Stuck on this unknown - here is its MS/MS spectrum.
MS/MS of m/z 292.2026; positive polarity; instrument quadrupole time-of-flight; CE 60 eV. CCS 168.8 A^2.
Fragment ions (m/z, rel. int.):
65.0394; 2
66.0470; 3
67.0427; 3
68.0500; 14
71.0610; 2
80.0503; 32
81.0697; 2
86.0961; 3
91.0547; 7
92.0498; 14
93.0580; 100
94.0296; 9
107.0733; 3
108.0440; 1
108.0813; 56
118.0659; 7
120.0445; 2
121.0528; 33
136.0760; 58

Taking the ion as [M+H]+, the neutral mass is 292.2026 - 1.0073 = 291.1953 Da.
Formula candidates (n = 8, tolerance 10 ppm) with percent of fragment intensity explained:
C9H25N9S -0.1 ppm, 63%
C16H25N3O2 +2.2 ppm, 100%
C9H22FN9O +7.5 ppm, 72%
C16H25N3O2 was retained as the molecular formula: +2.2 ppm, RDBE 6, best fragment agreement.
Product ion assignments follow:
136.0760 C8H10NO+, loss of C8H16N2O
121.0528 C7H7NO+, loss of C9H19N2O
108.0813 C7H10N+, loss of C9H16N2O2
94.0296 C5H4NO+, loss of C11H22N2O
93.0580 C6H7N+, loss of C10H19N2O2
92.0498 C6H6N+, loss of C10H20N2O2
91.0547 C7H7+, loss of C9H19N3O2
80.0503 C5H6N+, loss of C11H20N2O2
68.0500 C4H6N+, loss of C12H20N2O2
Structural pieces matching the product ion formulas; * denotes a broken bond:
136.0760 *C(=O)c1cc[nH]c1C(C)C
108.0813 *c1cc[nH]c1C(C)C
94.0296 *C(=O)c1cc[nH]c1*
68.0500 *c1cc[nH]c1*
Record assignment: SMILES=c1(C(C)C)[nH]ccc1C(=O)N1CCNC(=O)C1CC(C)C; formula=C16H25N3O2
